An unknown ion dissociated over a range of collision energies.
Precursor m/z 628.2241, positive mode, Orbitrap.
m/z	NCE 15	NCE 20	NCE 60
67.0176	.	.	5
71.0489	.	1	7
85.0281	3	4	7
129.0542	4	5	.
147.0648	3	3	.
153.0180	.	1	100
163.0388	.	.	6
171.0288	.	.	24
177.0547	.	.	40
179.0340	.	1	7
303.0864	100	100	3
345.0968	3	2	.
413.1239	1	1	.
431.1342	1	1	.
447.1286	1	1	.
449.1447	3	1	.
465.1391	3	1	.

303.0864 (C16H15O6+) dominates at low energy and 153.0180 (C7H5O4+) at high energy.
Fragmented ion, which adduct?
[M+NH4]+
Which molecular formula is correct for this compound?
C28H34O15
What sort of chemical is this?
Phenylpropanoids and polyketides > Flavonoids > Flavonoid glycosides
Assign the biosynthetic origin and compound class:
Shikimates and Phenylpropanoids; Flavonoids; Flavanones
SMILES:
OC1C(COC2OC(C)C(O)C(O)C2O)OC(Oc2cc(O)c3c(c2)OC(c2ccc(OC)c(O)c2)CC3=O)C(O)C1O
Best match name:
hesperidin
Reported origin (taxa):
Citrus reticulata, Citrus deliciosa and others
